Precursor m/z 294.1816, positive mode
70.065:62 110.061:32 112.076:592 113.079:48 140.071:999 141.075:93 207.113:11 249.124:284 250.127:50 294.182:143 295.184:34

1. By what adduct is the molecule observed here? [M+H]+
2. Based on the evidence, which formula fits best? C15H23N3O3
3. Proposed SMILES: O=C(C)N1CCCC1C(=O)NCC(c1ccco1)N(C)C
4. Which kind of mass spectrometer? Bruker timsTOF Pro 2
5. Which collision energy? 20 eV
6. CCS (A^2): 163.2
